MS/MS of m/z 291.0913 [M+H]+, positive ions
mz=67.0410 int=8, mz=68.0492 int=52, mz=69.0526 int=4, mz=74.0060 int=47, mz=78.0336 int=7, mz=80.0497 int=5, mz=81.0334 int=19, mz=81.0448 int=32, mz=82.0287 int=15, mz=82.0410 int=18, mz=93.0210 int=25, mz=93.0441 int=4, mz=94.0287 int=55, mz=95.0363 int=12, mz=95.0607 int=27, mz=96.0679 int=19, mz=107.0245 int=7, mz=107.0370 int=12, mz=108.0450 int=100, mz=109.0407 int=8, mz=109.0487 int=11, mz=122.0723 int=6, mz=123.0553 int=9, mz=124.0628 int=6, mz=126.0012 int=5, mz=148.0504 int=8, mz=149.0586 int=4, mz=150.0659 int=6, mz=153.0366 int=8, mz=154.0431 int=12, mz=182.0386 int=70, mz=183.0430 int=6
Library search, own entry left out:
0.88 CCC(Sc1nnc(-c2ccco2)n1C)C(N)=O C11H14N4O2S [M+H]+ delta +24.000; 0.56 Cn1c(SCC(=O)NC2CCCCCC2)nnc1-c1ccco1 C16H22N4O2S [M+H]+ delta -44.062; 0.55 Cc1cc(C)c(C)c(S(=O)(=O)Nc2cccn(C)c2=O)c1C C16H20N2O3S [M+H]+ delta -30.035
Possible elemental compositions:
C13H14N4O2S (+1.0 ppm), C21H10N2 (-1.3 ppm), C9H19FO7S (+1.6 ppm), C10H12F2N4O4 (+4.7 ppm), C9H16F2O8 (+9.3 ppm); 48 CHNOPSFCl formulas within 10 ppm
Provide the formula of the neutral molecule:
C13H14N4O2S
Identify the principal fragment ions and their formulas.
182.0386 C7H8N3OS+; 108.0450 C6H6NO+; 94.0287 C5H4NO+; 81.0334 C5H5O+; 68.0492 C4H6N+
Structure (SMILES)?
Cc1noc(C)c1CSc1nnc(-c2ccco2)n1C
Instrument:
Bruker timsTOF Pro 2
Collision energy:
60 eV
CCS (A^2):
163.5
